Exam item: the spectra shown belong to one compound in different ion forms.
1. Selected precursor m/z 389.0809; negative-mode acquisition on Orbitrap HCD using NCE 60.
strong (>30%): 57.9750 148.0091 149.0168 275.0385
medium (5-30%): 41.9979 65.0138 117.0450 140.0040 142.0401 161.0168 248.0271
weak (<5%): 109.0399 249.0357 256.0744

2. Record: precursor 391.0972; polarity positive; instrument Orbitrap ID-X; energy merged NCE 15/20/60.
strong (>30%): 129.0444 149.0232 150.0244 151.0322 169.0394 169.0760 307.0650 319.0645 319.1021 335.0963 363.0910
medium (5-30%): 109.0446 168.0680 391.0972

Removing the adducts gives 390.0882 from 389.0809 as [M-H]-; 390.0899 from 391.0972 as [M+H]+.
- Top-ranked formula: C19H14N6O2S
- Assign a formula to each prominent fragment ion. from the [M-H]- precursor, 149.0168 C7H5N2S-, 148.0091 C7H4N2S-, 117.0450 C7H5N2-
- Structure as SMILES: CCOC(=O)c1nnn2c1nc(Sc1nc3ccccc3[nH]1)c1ccccc12
